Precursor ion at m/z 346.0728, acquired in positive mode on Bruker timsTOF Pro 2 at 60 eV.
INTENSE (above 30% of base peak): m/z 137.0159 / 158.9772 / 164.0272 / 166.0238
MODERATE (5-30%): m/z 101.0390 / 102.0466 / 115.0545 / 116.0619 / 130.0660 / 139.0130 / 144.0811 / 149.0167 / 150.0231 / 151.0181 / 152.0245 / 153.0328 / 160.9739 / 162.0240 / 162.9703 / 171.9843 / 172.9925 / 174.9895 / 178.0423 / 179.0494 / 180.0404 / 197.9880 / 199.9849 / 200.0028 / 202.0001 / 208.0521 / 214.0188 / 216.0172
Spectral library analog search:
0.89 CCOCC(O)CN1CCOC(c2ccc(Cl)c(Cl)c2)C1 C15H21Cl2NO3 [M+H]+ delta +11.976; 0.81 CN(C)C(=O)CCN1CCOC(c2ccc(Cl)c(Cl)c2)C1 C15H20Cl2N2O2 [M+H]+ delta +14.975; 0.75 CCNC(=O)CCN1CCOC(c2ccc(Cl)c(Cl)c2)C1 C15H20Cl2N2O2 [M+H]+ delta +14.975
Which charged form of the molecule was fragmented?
[M+H]+
Formulas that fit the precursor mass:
C14H17Cl2N3O3 (+2.4 ppm), C17H15NO5S (-4.5 ppm), C21H12FNOS (+9.2 ppm); 98 CHNOPSFCl formulas within 10 ppm
Formula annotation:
C14H17Cl2N3O3
Which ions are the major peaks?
197.9880 C9H6Cl2N+; 164.0272 C9H7ClN+; 158.9772 C7H5Cl2+; 137.0159 C8H6Cl+; 102.0466 C8H6+
Top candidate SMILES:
NC(=O)NC(=O)CCN1CCOC(c2ccc(Cl)c(Cl)c2)C1
